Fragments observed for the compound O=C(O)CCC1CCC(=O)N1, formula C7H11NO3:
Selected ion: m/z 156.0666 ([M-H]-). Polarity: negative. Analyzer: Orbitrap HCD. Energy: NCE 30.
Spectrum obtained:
strong (>30%): 41.998 [CNO-] 110.061 [C6H8NO-] 112.077 [C6H10NO-]
medium (5-30%): 58.029 [C2H4NO-] 82.029 [C4H4NO-] 156.066 [C7H10NO3-]
weak (<5%): 54.035 [C3H4N-] 81.022 [C4H3NO-] 138.056 [C7H8NO2-]
